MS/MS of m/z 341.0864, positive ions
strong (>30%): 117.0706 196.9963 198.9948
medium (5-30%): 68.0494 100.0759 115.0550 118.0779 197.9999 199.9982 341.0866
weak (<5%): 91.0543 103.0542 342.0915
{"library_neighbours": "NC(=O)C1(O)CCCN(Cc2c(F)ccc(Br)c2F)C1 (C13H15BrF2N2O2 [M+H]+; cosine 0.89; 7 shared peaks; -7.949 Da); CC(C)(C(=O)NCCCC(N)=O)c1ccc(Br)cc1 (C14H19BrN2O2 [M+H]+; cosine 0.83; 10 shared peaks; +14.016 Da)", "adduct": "[M+H]+", "formula": "C15H21BrN2O2", "smiles": "COC1CNC(C(=O)NCc2c(C)cc(Br)cc2C)C1", "instrument": "Bruker timsTOF Pro 2", "collision_energy": "stepped 20/40/60 eV", "ccs": "177.3"}
